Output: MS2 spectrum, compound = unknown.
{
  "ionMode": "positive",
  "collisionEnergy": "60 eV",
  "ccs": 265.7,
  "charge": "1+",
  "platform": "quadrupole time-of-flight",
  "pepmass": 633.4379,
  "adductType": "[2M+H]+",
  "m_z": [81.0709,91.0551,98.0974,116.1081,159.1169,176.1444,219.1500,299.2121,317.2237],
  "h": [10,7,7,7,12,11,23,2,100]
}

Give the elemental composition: C19H28N2O2. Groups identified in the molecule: alcohol; urea; benzene ring. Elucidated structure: c1cccc(CC2CCC(NC(=O)NC3CCC(O)CC3)C2)c1.
